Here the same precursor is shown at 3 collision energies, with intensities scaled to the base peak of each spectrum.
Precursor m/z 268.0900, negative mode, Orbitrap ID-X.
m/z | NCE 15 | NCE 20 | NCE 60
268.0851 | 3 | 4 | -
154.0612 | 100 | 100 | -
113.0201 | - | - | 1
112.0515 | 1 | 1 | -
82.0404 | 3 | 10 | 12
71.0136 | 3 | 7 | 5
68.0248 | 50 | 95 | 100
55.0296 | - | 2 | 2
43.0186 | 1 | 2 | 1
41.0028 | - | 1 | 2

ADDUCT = [M-H]-
FRAGMENTS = 82.0404 C3H4N3-, 68.0248 C2H2N3-
FORMULA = C12H13F2N3O2
SMILES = CC(O)C(O)(Cn1cncn1)c1ccc(F)cc1F
